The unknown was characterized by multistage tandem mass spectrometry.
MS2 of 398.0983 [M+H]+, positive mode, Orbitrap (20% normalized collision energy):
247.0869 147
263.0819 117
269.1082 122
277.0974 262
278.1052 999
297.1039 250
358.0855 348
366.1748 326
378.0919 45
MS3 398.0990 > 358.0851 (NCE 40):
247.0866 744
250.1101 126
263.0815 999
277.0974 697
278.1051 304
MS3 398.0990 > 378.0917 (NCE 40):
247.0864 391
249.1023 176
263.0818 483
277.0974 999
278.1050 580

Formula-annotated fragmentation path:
C17H18F2N3O4S+ -(F2H2)-> C17H16N3O4S+
C17H18F2N3O4S+ -(FH)-> C17H17FN3O4S+
1. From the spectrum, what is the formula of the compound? C17H17F2N3O4S
2. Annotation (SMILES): COc1ccc(C(F)(F)C(=O)Nc2ccc3c(c2)N(S(N)(=O)=O)CC3)cc1
